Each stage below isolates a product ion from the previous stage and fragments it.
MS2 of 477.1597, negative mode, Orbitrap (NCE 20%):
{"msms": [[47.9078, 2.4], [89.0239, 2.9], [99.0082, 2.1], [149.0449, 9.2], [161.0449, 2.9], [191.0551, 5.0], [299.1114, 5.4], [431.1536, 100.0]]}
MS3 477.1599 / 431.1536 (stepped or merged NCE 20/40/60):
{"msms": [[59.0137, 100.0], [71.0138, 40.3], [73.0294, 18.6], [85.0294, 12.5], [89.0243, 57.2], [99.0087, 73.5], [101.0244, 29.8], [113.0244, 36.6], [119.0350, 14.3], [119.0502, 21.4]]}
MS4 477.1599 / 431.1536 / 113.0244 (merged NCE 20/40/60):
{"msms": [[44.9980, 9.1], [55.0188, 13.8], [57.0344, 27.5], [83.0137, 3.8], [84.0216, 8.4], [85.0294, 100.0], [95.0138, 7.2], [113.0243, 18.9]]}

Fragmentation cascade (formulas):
C20H29O13-, minus CH2O2 gives C19H27O11-, minus C14H22O8 gives C5H5O3-
- Precursor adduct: [M+HCOO]-
- Which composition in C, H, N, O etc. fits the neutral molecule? C19H28O11
- Name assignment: Darendoside A
- Give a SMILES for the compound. OCC1OC(OCCc2ccc(O)cc2)C(OC2OCC(O)(CO)C2O)C(O)C1O
- Organisms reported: Scutellaria orientalis, Ajuga decumbens
